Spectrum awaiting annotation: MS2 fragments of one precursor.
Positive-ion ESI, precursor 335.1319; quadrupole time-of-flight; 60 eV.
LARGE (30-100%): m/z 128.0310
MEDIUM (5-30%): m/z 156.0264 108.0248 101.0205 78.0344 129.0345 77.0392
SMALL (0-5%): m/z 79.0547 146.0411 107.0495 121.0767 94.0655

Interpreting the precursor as [M+H]+ gives M = 335.1319 - 1.0073, i.e. 334.1246 Da.
68 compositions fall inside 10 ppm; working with C16H16F2N4O2 (+1.5 ppm; RDBE 10).
Breaking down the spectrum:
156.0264 C7H4F2NO+, loss of C9H13N3O
128.0310 C6H4F2N+, loss of C10H13N3O2
108.0248 C6H3FN+, loss of C10H14FN3O2
79.0547 C6H7+, loss of C10H10F2N4O2
78.0344 C5H4N+, loss of C11H13F2N3O2
Parts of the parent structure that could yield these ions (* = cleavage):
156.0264 *C(=O)c1ccc(C(F)F)nc1
128.0310 *c1ccc(C(F)F)nc1
78.0344 *c1ccc(*)nc1
Pretty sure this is c1cc(C(=O)N2CCC3CCC32c2nnc(C)o2)cnc1C(F)F - formula checks out as C16H16F2N4O2.
